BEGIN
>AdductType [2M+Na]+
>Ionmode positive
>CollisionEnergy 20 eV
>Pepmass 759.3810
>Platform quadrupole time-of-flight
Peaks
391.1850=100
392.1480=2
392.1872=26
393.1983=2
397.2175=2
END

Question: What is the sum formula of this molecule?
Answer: C19H24N6O2
